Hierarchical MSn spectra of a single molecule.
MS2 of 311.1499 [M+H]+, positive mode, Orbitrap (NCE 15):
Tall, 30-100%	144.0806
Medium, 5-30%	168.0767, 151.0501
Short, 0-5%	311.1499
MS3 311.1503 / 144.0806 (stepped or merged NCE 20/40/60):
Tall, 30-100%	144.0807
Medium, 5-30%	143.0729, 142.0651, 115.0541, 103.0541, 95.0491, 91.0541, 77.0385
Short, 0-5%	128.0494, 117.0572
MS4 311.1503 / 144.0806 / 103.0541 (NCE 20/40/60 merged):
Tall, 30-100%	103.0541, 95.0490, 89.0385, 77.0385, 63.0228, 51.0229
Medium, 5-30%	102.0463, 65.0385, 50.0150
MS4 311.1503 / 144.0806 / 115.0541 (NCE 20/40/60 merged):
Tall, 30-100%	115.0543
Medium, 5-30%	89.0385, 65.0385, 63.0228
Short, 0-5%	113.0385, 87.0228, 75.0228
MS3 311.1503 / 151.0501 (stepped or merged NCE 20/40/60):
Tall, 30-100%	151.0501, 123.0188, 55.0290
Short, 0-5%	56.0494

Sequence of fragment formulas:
C17H19N4O2+, minus C7H9N3O2 gives C10H10N+, minus C2H3N gives C8H7+
C17H19N4O2+, minus C7H9N3O2 gives C10H10N+, minus CH3N gives C9H7+
C17H19N4O2+, minus C10H12N2 gives C7H7N2O2+
- So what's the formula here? C17H18N4O2
- Predicted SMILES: Cc1cc2cc(CNC(=O)c3cnn4c3OCCC4)ccc2[nH]1
